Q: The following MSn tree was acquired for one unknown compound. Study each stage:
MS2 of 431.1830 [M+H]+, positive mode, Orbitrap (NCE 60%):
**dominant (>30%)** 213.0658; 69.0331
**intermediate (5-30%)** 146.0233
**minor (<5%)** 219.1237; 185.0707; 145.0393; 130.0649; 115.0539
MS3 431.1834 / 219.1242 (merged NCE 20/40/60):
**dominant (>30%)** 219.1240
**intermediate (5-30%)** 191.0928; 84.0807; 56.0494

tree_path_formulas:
C23H23N6O3+, minus C12H8N2O2 gives C11H15N4O+
1. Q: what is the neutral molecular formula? C23H22N6O3
2. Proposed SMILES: N1(C(=O)c2ccc(-c3noc(C4CC4)n3)cc2)CCCN(c2nc3ncccc3o2)CC1
3. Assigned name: 1-[4-(5-CYCLOPROPYL-1,2,4-OXADIAZOL-3-YL)BENZOYL]-4-{[1,3]OXAZOLO[4,5-B]PYRIDIN-2-YL}-1,4-DIAZEPANE
